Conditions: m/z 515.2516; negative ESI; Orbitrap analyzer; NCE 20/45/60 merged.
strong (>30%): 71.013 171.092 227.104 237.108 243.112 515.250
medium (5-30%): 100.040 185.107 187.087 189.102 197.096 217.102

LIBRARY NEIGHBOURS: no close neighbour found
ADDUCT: [M-H]-
CANDIDATE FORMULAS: C29H35F3N2O3 (-2.1 ppm), C19H39ClF2N8O2S (+3.0 ppm), C18H39F2N8O3PS (+3.3 ppm), C24H41ClF4N2OS (+4.7 ppm); 120 CHNOPSFCl formulas within 5 ppm
FORMULA: C29H35F3N2O3
FRAGMENTS: 227.104 C13H14F3-, 171.092 C11H11N2-, 71.013 C3H3O2-
CLASS: Trifluoromethylbenzenes
NAME: Siponimod
SMILES: CCc1cc(C(C)=NOCc2ccc(C3CCCCC3)c(C(F)(F)F)c2)ccc1CN1CC(C(=O)O)C1
